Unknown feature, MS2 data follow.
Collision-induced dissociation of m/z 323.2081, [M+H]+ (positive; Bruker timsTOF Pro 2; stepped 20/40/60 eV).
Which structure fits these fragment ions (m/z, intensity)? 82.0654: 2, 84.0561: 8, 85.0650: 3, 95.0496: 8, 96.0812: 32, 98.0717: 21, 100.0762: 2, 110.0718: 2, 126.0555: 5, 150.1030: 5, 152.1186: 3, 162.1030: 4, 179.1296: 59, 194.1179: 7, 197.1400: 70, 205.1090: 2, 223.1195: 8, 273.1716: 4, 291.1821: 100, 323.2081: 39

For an [M+H]+ ion, the uncharged species has mass 323.2081 - 1.0073 = 322.2008 Da.
Formula: C16H26N4O3, +1.0 ppm, RDBE 6 (one of 18 candidates at 10 ppm).
Sub-formulas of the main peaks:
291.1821 C15H23N4O2+, loss of methanol (CH4O)
223.1195 C10H15N4O2+, loss of C6H12O
197.1400 C9H17N4O+, loss of C7H10O2
194.1179 C11H16NO2+, loss of C5H11N3O
179.1296 C9H15N4+, loss of C7H12O3
98.0717 C4H8N3+, loss of C12H19NO3
96.0812 C6H10N+, loss of C10H17N3O3
95.0496 C6H7O+, loss of C10H20N4O2
84.0561 C3H6N3+, loss of C13H21NO3
Record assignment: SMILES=COC1(CC(=O)N2CCCC(O)(Cc3nncn3C)C2)CCC1; formula=C16H26N4O3
